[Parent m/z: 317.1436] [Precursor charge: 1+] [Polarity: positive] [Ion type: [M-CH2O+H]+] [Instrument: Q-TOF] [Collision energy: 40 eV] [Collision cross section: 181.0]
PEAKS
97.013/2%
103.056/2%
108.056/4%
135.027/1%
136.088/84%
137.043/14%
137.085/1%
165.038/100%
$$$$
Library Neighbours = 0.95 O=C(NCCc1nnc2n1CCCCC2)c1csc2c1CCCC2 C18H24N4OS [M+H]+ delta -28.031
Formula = C17H22N4O2S
Fragments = 165.038 C9H9OS+; 136.088 C7H10N3+
Groups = amide; piperidine; thiophene; pyrazole
Smiles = N(Cc1ccc(C(=O)N2CCCC(n3cc(C)cn3)C2)s1)C(C)=O
